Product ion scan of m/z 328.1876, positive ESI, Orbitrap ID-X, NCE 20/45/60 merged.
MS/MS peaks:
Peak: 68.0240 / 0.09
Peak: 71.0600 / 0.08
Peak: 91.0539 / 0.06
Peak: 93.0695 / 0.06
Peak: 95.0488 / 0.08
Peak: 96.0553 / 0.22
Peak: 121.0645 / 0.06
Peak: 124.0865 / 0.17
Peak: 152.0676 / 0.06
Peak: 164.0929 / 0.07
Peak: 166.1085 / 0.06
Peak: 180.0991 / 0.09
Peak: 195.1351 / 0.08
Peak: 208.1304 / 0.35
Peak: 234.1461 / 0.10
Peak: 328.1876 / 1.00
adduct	[M+H]+
neutral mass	327.1808
fragments	234.1461 C10H16N7+, 208.1304 C8H14N7+, 195.1351 C8H15N6+, 180.0991 C6H10N7+, 164.0929 C7H10N5+, 95.0488 C6H7O+, 93.0695 C7H9+, 71.0600 C3H7N2+
formula	C16H21N7O
rdbe	10
name	4,6-bis(ethylamino)-1,3,5-triazin-2-yl(2-phenoxyethyl)cyanamide
smiles	CCNc1nc(NCC)nc(N(C#N)CCOc2ccccc2)n1
